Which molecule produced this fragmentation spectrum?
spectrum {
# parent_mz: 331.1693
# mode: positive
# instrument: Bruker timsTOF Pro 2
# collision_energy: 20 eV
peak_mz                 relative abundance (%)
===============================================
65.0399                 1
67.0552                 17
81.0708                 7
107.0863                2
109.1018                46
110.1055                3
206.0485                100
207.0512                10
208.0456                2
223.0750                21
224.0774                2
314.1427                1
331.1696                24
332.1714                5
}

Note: [M+H]+ assumed; M = 331.1693 - 1.0073 = 330.1620 Da.
46 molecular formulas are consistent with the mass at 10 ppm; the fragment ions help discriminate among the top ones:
C15H26N2O4S +2.1 ppm, 82%
C18H23ClN4 +2.7 ppm, 82%
C16H19FN6O +4.8 ppm, 82%
C16H27FN2S2 +6.2 ppm, 82%
Result: C18H23ClN4 (+2.7 ppm, RDBE 9). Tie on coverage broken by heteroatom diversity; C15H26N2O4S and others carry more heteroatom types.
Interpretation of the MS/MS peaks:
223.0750 C10H12ClN4+, loss of C8H12
206.0485 C10H9ClN3+, loss of C8H15N
109.1018 C8H13+, loss of C10H11ClN4
81.0708 C6H9+, loss of C12H15ClN4
67.0552 C5H7+, loss of C13H17ClN4
Observed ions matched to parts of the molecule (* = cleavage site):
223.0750 *NCc1ccc(C)nc1-n1cc(Cl)cn1
206.0485 *Cc1ccc(C)nc1-n1cc(Cl)cn1
109.1018 *C(C)C1CC1C1CC1
81.0708 *C1CC1C1CC1
It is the C18H23ClN4 compound drawn as Cc1ccc(CNC(C)C2CC2C2CC2)c(-n2cc(Cl)cn2)n1.
